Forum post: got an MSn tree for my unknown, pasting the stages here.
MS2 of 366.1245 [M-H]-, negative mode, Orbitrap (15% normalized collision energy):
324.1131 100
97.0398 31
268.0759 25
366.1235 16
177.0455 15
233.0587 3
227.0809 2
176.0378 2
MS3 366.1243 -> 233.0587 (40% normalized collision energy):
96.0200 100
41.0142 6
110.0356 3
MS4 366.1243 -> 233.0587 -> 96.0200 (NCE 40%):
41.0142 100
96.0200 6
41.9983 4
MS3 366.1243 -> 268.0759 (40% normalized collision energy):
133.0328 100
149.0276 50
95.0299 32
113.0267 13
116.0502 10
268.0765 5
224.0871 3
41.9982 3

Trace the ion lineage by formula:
C20H17FN3O3- -(C6H10FO2)-> C14H7N3O-
{"formula": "C20H18FN3O3", "smiles": "Cc1cc(NC(=O)C(Cc2ccccc2)NC(=O)c2cccc(F)c2)no1"}
